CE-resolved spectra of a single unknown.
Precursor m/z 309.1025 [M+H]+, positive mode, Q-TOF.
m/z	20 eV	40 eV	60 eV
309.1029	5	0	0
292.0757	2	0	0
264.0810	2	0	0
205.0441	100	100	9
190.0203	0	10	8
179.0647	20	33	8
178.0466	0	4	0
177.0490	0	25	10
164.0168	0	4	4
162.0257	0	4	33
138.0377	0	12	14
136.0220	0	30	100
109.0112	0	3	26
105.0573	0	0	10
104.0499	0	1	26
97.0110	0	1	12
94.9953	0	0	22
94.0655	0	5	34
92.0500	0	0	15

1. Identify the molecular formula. C13H16N4O3S
2. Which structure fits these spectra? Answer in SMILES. Cc1nc(-c2cc(C(=O)NCC(O)C(N)=O)n(C)c2)cs1
